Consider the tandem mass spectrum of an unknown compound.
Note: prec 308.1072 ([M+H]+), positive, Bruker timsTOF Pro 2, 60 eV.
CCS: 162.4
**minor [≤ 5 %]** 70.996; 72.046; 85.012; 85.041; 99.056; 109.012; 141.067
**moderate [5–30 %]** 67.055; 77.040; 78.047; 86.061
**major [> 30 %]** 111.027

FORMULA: C14H17N3O3S
SMILES: Cc1nnc(C2CN(C(=O)C(C)c3cccs3)CCO2)o1
